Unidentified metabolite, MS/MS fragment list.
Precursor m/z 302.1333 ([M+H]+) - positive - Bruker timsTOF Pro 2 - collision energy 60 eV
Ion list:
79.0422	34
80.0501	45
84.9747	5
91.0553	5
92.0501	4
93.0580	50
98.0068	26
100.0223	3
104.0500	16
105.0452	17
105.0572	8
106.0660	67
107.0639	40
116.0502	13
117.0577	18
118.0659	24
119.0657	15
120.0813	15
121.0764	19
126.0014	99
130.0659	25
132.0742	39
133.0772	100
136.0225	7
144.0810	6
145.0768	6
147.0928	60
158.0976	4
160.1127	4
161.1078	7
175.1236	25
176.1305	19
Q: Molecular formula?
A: C16H19N3OS
Q: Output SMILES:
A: Cc1nc(C(=O)N2CCCCCC2c2ccncc2)cs1
Q: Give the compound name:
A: 1-(2-methyl-1,3-thiazole-4-carbonyl)-2-(pyridin-4-yl)azepane
